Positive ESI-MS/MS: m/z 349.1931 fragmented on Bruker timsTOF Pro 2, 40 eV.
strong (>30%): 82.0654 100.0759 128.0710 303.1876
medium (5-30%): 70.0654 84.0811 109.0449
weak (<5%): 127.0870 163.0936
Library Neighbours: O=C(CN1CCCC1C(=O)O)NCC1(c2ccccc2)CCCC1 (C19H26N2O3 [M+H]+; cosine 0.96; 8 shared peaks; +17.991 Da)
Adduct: [M+H]+
Candidate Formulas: C14H29ClN6S (-1.4 ppm), C19H25FN2O3 (+2.6 ppm), C14H26ClFN6O (+5.0 ppm); 41 CHNOPSFCl formulas within 10 ppm
Formula: C19H25FN2O3
Neutral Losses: CH2O2 (formic acid (or H2O + CO)) to 303.1876
Smiles: O=C(CN1CCCC1C(=O)O)NCC1(c2ccc(F)cc2)CCCC1
Name: (2R)-1-[({[1-(4-fluorophenyl)cyclopentyl]methyl}carbamoyl)methyl]pyrrolidine-2-carboxylic acid
